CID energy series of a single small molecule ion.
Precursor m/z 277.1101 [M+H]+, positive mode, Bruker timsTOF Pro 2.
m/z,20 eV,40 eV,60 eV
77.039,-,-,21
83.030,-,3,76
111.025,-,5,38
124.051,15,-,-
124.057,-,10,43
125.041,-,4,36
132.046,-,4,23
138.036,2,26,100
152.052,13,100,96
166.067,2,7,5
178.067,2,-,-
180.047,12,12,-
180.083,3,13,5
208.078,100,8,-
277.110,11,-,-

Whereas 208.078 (C11H11FNO2+) is the most intense fragment under gentle conditions, 138.036 (C7H5FNO+) prevails under harsh ones.
{"fragments": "208.078 C11H11FNO2+; 180.083 C10H11FNO+; 180.047 C9H7FNO2+; 152.052 C8H7FNO+; 138.036 C7H5FNO+; 125.041 C7H6FO+; 124.057 C7H7FN+; 111.025 C6H4FO+", "formula": "C13H13FN4O2", "smiles": "O=C(CCn1ccnn1)N1CCOc2cccc(F)c21"}
